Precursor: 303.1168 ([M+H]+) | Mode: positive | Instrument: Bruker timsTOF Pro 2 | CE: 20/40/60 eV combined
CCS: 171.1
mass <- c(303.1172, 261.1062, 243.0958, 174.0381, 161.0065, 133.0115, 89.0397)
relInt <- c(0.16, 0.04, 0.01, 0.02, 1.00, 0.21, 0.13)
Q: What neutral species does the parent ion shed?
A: C2H2O (ketene) to 261.1062
Q: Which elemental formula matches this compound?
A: C16H18N2O2S
Q: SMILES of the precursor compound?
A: CC(=O)N1CCC(CNC(=O)c2csc3ccccc23)C1
